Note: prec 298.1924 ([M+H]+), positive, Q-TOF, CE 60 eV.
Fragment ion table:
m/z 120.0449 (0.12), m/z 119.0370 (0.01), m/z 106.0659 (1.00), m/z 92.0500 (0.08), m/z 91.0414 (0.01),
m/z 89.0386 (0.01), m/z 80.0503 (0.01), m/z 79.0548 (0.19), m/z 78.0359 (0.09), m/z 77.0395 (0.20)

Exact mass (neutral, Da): 297.1841
Precursor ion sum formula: C18H24N3O+
Assigned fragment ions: 120.0449 C7H6NO+, 106.0659 C7H8N+, 92.0500 C6H6N+, 79.0548 C6H7+, 77.0395 C6H5+
Peak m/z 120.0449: C7H6NO+
Lost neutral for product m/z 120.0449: C11H18N2
Which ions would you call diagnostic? 77.0395 = phenyl
Best-fit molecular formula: C18H23N3O
rdbe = 9
Groups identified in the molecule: amide; aniline nitrogen; benzene ring; pyridine
Assigned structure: CCN(CC)C(=O)c1ccc(NCc2cccnc2C)cc1
